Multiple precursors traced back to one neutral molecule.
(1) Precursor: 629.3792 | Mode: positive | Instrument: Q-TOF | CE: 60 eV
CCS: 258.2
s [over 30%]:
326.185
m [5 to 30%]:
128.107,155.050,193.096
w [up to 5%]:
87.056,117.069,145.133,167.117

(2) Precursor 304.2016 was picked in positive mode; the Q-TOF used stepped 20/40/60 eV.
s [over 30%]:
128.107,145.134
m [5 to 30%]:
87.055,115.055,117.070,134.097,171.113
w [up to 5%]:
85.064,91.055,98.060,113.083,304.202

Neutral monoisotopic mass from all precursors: 303.1950 from 629.3792 as [2M+Na]+; 303.1943 from 304.2016 as [M+H]+.
- Write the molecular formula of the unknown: C17H25N3O2
- Fragment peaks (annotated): from the [M+H]+ precursor, 171.113 C8H15N2O2+; 145.134 C7H17N2O+; 134.097 C9H12N+; 128.107 C7H14NO+; 117.070 C9H9+
- SMILES: C(=O)(NCCNC(=O)NC1Cc2ccccc2C1)C(C)(C)C
